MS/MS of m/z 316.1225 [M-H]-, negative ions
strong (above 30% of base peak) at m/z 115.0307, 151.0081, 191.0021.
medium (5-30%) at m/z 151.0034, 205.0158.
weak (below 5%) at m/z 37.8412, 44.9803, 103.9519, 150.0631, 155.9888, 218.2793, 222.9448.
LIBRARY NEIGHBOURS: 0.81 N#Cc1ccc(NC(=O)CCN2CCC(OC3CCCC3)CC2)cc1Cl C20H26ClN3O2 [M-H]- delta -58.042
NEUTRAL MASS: 317.1295
FORMULA: C17H20ClN3O
FRAGMENTS: 205.0158 C10H6ClN2O-; 191.0021 C9H4ClN2O-; 115.0307 C7H3N2-
SMILES: c1cc(C#N)c(Cl)cc1NC(=O)CCN1CC2CCCC2C1
INSTRUMENT: Bruker timsTOF Pro 2
COLLISION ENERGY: 60 eV
CCS: 188.3
